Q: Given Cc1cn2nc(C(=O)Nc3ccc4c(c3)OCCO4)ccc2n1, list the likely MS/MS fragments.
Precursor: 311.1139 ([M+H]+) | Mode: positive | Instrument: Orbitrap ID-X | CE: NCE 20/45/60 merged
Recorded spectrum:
56.049 6
94.065 2 C6H8N+
104.049 6 C7H6N+
106.029 2 C6H4NO+
122.060 2 C7H8NO+
134.071 51 C7H8N3+
150.055 58 C8H8NO2+
311.114 100 C16H15N4O3+
